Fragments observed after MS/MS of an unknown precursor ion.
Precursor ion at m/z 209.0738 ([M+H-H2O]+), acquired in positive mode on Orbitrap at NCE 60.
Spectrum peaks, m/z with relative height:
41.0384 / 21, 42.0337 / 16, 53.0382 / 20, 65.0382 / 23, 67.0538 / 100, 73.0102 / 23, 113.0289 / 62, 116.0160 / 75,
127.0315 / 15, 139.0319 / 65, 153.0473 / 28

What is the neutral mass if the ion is [M+H-H2O]+? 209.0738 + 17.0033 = 226.0771 Da.
Only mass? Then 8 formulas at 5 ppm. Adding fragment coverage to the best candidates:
C8H16FO4P +0.3 ppm, 40%
C9H16ClFO3 -0.5 ppm, 41%
C10H14N2O2S -2.3 ppm, 100%
C10H14N2O2S explains m/z 42.0337 as C2H4N+, a fragment for which C9H16ClFO3 has no subformula.
Best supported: C10H14N2O2S, mass error -2.3 ppm, RDBE 5.
Product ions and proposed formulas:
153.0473 C7H9N2S+, loss of C3H4O
139.0319 C6H7N2S+, loss of C4H6O
67.0538 C5H7+, loss of C5H6N2OS
65.0382 C5H5+, loss of C5H8N2OS
53.0382 C4H5+, loss of C6H8N2OS
42.0337 C2H4N+, loss of C8H9NOS
41.0384 C3H5+, loss of C7H8N2OS
Record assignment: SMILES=Cc1csc(N2CCCC(C(=O)O)C2)n1; formula=C10H14N2O2S
